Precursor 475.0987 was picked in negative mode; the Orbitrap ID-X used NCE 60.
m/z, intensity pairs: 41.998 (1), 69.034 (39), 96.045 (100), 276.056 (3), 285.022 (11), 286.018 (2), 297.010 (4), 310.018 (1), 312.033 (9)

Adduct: [M+HCOO]-
Formula: C21H17ClF2N4O2
Smiles: n1cnc2c(F)c(-c3c(O)cccc3F)c(Cl)cc2c1N1CCN(C(=O)C=C)CC1
